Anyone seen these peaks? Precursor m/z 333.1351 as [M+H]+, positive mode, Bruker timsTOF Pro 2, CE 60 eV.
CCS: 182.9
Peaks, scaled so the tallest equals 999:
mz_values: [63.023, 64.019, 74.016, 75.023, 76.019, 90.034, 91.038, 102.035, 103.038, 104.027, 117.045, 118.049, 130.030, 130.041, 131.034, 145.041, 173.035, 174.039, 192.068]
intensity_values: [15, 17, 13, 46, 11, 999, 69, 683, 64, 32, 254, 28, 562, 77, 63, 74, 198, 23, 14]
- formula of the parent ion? C19H17N4O2+
- Major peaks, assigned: 130.030 C8H4NO+, 102.035 C7H4N+, 90.034 C6H4N+
- From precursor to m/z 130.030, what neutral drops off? C11H13N3O
- What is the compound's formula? C19H16N4O2
- From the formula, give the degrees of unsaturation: 14
- What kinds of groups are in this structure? amide, nitrile, benzene ring
- Proposed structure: CC(C)c1noc(-c2ccccc2C(=O)Nc2cccc(C#N)c2)n1
